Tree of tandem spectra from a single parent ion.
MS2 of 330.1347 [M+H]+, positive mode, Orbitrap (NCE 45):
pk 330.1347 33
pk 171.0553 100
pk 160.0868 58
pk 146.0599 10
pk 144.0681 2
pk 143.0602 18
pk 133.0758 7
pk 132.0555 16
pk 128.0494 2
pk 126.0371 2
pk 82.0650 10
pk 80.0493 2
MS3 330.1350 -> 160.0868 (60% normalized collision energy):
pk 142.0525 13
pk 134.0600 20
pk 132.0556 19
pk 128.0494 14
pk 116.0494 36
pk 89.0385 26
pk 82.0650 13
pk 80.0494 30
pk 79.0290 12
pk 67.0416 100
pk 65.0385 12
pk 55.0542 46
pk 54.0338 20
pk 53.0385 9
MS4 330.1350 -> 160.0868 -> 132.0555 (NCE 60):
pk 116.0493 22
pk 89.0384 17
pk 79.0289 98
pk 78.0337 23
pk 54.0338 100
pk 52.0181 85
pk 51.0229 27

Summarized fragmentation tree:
C19H16N5O+ -(C10H6N2O)-> C9H10N3+ -(C2H4)-> C7H6N3+
formula	C19H15N5O
smiles	O=C(Nc1cccc2ncccc12)c1ccc2nc(C3CC3)cn2n1
